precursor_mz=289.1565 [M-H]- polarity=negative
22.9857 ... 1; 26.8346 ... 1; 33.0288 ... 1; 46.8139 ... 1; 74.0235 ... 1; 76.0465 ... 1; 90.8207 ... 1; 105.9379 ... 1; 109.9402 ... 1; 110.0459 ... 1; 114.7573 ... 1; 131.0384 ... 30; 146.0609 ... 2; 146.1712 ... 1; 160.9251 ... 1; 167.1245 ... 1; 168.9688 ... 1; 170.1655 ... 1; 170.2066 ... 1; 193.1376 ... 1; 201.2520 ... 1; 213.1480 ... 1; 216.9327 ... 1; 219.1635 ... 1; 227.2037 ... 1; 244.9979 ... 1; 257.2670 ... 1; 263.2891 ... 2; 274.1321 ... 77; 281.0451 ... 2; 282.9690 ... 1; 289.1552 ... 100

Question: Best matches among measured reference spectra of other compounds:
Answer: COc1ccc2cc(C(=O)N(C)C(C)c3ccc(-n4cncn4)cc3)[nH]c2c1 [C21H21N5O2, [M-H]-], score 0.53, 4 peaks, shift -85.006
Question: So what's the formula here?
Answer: C16H22N2O3
Question: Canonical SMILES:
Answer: CCCC(C)(CO)NC(=O)c1cc2cc(OC)ccc2[nH]1
Question: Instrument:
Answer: Bruker timsTOF Pro 2
Question: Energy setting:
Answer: 20/40/60 eV combined
